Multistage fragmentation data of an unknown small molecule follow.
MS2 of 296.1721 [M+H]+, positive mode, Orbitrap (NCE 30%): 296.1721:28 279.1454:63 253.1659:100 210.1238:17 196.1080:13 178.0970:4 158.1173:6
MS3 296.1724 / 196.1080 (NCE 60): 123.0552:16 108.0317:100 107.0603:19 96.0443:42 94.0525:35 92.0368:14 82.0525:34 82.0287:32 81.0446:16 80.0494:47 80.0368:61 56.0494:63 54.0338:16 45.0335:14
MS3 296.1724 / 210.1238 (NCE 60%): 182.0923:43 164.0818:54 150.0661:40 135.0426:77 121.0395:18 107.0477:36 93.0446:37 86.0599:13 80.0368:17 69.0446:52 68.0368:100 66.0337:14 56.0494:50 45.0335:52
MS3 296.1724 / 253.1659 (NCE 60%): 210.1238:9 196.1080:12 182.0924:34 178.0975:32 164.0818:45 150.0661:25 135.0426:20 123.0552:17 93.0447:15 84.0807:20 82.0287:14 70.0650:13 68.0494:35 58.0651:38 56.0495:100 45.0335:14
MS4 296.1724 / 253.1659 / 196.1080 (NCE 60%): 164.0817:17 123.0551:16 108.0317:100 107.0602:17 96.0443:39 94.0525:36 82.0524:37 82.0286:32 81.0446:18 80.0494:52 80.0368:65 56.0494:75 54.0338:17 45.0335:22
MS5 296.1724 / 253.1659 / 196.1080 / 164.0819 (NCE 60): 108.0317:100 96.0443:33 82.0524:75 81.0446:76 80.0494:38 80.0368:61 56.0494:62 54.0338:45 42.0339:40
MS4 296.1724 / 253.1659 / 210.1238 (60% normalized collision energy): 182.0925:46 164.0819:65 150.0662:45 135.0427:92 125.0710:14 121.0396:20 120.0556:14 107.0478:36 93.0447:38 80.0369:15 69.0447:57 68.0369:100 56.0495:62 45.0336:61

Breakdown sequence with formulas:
C13H22N5O3+, minus C4H8N2O gives C9H14N3O2+
C13H22N5O3+, minus C3H6N2O gives C10H16N3O2+
C13H22N5O3+, minus CHNO gives C12H21N4O2+, minus C3H7N gives C9H14N3O2+, minus CH4O gives C8H10N3O+
C13H22N5O3+, minus CHNO gives C12H21N4O2+, minus C2H5N gives C10H16N3O2+
Determine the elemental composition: C13H21N5O3
Structure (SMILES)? COCc1nc(OC)cc(N2CCCN(C(N)=O)CC2)n1
What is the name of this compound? 4-[6-methoxy-2-(methoxymethyl)pyrimidin-4-yl]-1,4-diazepane-1-carboxamide
